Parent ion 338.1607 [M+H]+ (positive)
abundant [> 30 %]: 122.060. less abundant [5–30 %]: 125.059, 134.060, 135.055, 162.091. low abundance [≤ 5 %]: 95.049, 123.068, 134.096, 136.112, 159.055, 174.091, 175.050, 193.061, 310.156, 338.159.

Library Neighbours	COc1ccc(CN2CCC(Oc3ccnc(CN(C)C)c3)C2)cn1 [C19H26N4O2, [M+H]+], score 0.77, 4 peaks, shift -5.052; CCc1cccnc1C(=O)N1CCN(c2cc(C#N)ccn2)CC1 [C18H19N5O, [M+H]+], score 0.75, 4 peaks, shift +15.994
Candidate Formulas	C14H24FNO7 (-0.8 ppm), C18H19N5O2 (-1.3 ppm), C11H24F4N3O2P (-2.4 ppm), C13H22F3N5S (-4.1 ppm), C12H25Cl2N7 (-4.2 ppm); 19 CHNOPSFCl formulas within 5 ppm
Formula	C18H19N5O2
Fragments	162.091 C10H12NO+, 134.060 C8H8NO+
Smiles	C(=O)(c1nnn(-c2ccc(OC)cc2)n1)N(CC)c1ccccc1C
Instrument	Orbitrap ID-X
Collision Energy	20% (normalized)
